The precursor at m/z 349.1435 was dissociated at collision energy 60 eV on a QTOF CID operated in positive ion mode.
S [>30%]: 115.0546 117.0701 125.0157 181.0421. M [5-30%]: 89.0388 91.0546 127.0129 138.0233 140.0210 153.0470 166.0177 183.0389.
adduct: [M+H]+
neutral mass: 348.1353
candidate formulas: C10H20F4N6OS (+2.0 ppm), C17H21ClN4O2 (+2.6 ppm), C9H26Cl2N8S (-4.6 ppm), C12H27ClFN2O4P (-5.4 ppm), C13H25N4O3PS (-6.5 ppm); 82 CHNOPSFCl formulas within 10 ppm
formula: C17H21ClN4O2
fragments: 181.0421 C10H10ClO+, 125.0157 C7H6Cl+, 117.0701 C9H9+, 115.0546 C9H7+, 91.0546 C7H7+
diagnostic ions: 125.0157 = chlorobenzyl; 91.0546 = benzyl/tropylium
smiles: COC1CN(C(=O)c2ccc(C(C)C)c(Cl)c2)CC1c1c[nH]nn1
